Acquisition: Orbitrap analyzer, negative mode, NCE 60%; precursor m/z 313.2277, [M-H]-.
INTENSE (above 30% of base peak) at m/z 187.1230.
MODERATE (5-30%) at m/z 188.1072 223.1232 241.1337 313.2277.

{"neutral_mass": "314.2358", "formula": "C20H30N2O", "fragments": "241.1337 C15H17N2O-, 223.1232 C15H15N2-, 187.1230 C12H15N2-", "class": "Organic nitrogen compounds > Organonitrogen compounds > N-arylamides", "smiles": "CCCC(CCC)C(=O)Nc1c2c(nc3c1CCC3)CCCC2", "name": "N-{1H,2H,3H,5H,6H,7H,8H-CYCLOPENTA[B]QUINOLIN-9-YL}-2-PROPYLPENTANAMIDE"}
